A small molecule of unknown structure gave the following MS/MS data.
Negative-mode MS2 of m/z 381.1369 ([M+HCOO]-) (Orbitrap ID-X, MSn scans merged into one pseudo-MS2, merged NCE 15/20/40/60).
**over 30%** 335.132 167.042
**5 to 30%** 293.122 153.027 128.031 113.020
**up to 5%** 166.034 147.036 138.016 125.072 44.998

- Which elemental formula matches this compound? C16H18F2N4O2
- SMILES: CC(=O)N1CCC(NC(=O)Cn2cnc3cc(F)c(F)cc32)CC1
